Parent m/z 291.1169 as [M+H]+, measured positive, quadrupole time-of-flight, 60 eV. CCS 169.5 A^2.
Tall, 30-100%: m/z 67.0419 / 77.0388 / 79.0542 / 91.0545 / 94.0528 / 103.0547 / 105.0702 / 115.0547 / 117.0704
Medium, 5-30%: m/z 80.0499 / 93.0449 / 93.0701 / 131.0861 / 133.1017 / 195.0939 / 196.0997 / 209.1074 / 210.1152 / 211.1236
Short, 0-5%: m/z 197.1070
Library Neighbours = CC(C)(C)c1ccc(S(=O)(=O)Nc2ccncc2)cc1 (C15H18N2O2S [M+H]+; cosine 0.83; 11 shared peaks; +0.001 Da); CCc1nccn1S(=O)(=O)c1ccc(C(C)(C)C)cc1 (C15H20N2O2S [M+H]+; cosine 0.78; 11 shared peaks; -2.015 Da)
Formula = C15H18N2O2S
Smiles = Cc1cc(C)c(C)c(S(=O)(=O)Nc2ccncc2)c1C
Name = 2,3,5,6-tetramethyl-N-(pyridin-4-yl)benzene-1-sulfonamide
